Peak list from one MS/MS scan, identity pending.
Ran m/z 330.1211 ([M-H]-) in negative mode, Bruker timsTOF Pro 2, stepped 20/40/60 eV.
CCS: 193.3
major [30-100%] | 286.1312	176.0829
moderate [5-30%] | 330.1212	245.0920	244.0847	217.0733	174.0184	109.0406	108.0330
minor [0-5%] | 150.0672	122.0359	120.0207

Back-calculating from [M-H]-, 330.1211 + 1.0073 yields a neutral mass of 331.1284 Da.
Candidates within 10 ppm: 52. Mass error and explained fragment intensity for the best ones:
C15H17N5O4 +1.0 ppm, 100%
C15H25NO3S2 +2.4 ppm, 93%
C14H21NO8 +5.0 ppm, 93%
C14H20F2N3O2P +6.8 ppm, 100%
Coverage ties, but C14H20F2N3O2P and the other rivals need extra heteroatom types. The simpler C15H17N5O4 is right (+1.0 ppm; RDBE 10).
Here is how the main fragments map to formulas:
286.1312 C14H16N5O2-, loss of carbon dioxide (CO2)
244.0847 C11H10N5O2-, loss of C4H6O2
176.0829 C9H10N3O-, loss of C6H6N2O3
150.0672 C7H8N3O-, loss of C8H8N2O3
122.0359 C5H4N3O-, loss of C10H12N2O3
120.0207 C5H2N3O-, loss of C10H14N2O3
109.0406 C5H5N2O-, loss of C10H11N3O3
Substructure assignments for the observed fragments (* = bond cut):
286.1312 *c1cnc(C(=O)NC(c2nc(C3CC3)no2)C(C)C)cn1
176.0829 *c1cnc(C(=O)NC(*)C(C)C)cn1
122.0359 *NC(=O)c1cnc(*)cn1
120.0207 *NC(=O)c1cnc(*)cn1
This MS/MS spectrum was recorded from CC(C)C(NC(=O)c1cnc(C(=O)O)cn1)c1nc(C2CC2)no1, which has the formula C15H17N5O4.
